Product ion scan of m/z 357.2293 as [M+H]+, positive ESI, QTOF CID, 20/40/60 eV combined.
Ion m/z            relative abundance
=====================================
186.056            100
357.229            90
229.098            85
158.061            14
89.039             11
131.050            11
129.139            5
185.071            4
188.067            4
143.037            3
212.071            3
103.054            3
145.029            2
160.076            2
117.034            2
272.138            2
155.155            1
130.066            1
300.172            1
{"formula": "C20H28N4O2", "smiles": "CN1CCN(CCNC(=O)c2cn(C)c(=O)c3ccccc23)CC1(C)C", "name": "2-methyl-1-oxo-N-[2-(3,3,4-trimethylpiperazin-1-yl)ethyl]-1,2-dihydroisoquinoline-4-carboxamide"}
